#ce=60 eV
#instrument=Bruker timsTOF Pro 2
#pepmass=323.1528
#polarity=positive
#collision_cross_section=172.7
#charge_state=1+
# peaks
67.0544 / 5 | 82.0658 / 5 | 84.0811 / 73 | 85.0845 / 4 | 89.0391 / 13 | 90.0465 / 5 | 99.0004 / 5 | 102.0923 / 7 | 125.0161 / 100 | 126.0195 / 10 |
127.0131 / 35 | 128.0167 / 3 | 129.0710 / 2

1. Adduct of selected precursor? [M+H]+
2. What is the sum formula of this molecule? C17H23ClN2O2
3. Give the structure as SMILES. O=C(NC1CCC(c2cccc(Cl)c2)C1)N1CCC(O)CC1
4. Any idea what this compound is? N-[3-(3-chlorophenyl)cyclopentyl]-4-hydroxypiperidine-1-carboxamide
